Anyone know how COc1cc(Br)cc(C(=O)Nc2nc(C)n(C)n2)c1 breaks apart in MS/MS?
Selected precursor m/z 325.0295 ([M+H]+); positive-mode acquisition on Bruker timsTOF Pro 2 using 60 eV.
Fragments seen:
STRONG (> 30 %): 78.048 [C6H6+] / 154.950 [C6H4Br+] / 169.937 / 184.961 [C7H6BrO+] / 264.001
MEDIUM (5–30 %): 77.040 [C6H5+] / 141.942 [C5H3Br+] / 144.056 / 156.965 [C6H6Br+] / 185.083 [C10H9N4+] / 212.955 [C8H6BrO2+] / 220.973 / 307.021 [C12H12BrN4O+]
WEAK (≤ 5 %): 123.068 [C5H7N4+] / 182.955
CCS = 170.1
